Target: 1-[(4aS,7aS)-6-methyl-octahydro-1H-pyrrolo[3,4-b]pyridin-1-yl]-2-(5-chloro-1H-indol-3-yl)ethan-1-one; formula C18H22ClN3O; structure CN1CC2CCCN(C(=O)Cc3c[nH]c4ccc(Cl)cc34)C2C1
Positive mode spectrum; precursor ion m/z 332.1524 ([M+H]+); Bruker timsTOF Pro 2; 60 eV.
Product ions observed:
96.0815 34,
101.0390 32,
102.0469 29,
110.0972 76,
128.0499 168,
129.0576 123,
141.1387 25,
157.0526 37,
164.0268 999
Ion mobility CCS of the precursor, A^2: 170.5
